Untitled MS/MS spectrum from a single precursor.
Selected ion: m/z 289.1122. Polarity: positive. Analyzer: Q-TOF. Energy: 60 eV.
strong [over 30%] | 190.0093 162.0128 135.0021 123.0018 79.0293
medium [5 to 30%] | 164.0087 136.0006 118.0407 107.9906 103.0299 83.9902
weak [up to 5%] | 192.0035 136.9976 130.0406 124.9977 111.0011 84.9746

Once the [M+H]+ adduct is accounted for, M = 289.1122 - 1.0073 = 288.1049 Da.
Candidate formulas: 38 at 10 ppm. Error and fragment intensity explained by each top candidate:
C14H16N4OS +1.5 ppm, 95%
C13H18ClFN2O2 +2.9 ppm, 89%
C12H18FN2O3P +3.5 ppm, 91%
Evidence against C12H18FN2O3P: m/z 83.9902 is matched only by C3H2NS+ from C14H16N4OS.
Going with C14H16N4OS here - most fragments fit it, +1.5 ppm off, RDBE 9.
Given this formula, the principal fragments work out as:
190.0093 C8H4N3OS+, loss of C6H13N
162.0128 C7H4N3S+, loss of C7H13NO
135.0021 C6H3N2S+, loss of C8H14N2O
123.0018 C5H3N2S+, loss of C9H14N2O
79.0293 C4H3N2+, loss of C10H14N2OS
Putative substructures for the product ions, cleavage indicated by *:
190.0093 *C(=O)c1csc(-c2cnccn2)n1
162.0128 *c1csc(-c2cnccn2)n1
79.0293 *c1cnccn1
In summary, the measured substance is C1CC(C)N(C(=O)c2csc(-c3cnccn3)n2)C1C, of composition C14H16N4OS.
